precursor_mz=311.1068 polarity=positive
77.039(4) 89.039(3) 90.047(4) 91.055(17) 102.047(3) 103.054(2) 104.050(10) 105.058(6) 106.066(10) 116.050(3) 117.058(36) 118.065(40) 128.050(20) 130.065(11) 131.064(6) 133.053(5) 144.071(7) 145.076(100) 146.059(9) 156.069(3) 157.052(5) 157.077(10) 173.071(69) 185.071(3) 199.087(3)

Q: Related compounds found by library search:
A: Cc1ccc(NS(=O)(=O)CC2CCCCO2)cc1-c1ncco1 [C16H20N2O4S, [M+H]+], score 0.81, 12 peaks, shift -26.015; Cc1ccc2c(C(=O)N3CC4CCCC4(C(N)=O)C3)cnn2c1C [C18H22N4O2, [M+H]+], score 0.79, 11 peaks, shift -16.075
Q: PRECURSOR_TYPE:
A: [M+H]+
Q: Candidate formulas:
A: C14H18N2O4S (+2.6 ppm), C12H23O5PS (-2.8 ppm), C9H16ClF5N4 (+3.7 ppm), C14H21ClF2OS (+8.2 ppm), C11H19F5O2S (-9.9 ppm); 56 CHNOPSFCl formulas within 10 ppm
Q: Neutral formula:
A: C14H18N2O4S
Q: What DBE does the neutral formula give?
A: 7
Q: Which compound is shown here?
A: 2-methoxy-N-[2-methyl-3-(1,3-oxazol-2-yl)phenyl]propane-1-sulfonamide
Q: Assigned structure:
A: COC(C)CS(=O)(=O)Nc1cccc(-c2ncco2)c1C
Q: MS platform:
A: Bruker timsTOF Pro 2
Q: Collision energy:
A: 60 eV
Q: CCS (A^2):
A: 172.2
